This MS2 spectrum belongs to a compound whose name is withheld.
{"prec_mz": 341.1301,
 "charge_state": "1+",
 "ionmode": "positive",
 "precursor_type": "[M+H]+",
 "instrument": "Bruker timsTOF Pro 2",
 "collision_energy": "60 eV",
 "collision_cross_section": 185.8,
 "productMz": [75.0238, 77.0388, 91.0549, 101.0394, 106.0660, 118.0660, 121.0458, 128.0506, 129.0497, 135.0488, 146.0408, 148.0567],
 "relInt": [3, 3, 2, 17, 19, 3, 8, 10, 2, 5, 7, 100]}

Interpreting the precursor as [M+H]+ gives M = 341.1301 - 1.0073, i.e. 340.1228 Da.
10 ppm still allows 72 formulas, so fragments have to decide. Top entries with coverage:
C12H17FN8OS -0.5 ppm, 100%
C19H17FN2O3 +1.5 ppm, 99%
C16H18F2N2O4 -1.9 ppm, 99%
C17H19F3N2S +2.1 ppm, 100%
C14H18ClFN6O +4.0 ppm, 99%
Same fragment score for C19H17FN2O3 and C17H19F3N2S; reported formula C19H17FN2O3 (error +1.5 ppm, RDBE 12).
How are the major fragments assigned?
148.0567 C9H7FN+, loss of C10H11NO3
146.0408 C9H5FN+, loss of C10H13NO3
135.0488 C8H6FN+, loss of C11H12NO3
77.0388 C6H5+, loss of C13H13FN2O3; phenyl
For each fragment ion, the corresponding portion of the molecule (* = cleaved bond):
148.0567 *Cc1c[nH]c2ccc(F)cc12
146.0408 *Cc1c[nH]c2ccc(F)cc12
135.0488 *c1c[nH]c2ccc(F)cc12
77.0388 *c1ccc(*)cc1
Spectrum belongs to 3-{4-[2-(5-fluoro-1H-indol-3-yl)acetamido]phenyl}propanoic acid (C19H17FN2O3); structure given as O=C(O)CCc1ccc(NC(=O)Cc2c[nH]c3ccc(F)cc23)cc1.
